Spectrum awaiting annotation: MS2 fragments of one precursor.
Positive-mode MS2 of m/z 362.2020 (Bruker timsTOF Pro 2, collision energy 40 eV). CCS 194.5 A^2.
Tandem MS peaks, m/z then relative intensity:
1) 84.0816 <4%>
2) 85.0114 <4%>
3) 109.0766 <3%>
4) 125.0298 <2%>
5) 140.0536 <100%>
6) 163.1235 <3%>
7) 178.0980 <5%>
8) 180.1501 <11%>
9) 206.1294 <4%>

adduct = [M+H]+
precursor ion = C18H28N5OS+
fragments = 206.1294 C11H16N3O+; 180.1501 C10H18N3+; 178.0980 C9H12N3O+; 163.1235 C10H15N2+; 140.0536 C7H10NS+; 84.0816 C5H10N+
diagnostic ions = 84.0816 = tetrahydropyridinium (piperidine type)
formula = C18H27N5OS
groups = urea; piperidine; pyrazole; thiazole
name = N-[1-(2-ethyl-1,3-thiazol-4-yl)ethyl]-4-(1-ethyl-1H-pyrazol-4-yl)piperidine-1-carboxamide
smiles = c1(C(C)NC(=O)N2CCC(c3cnn(CC)c3)CC2)csc(CC)n1
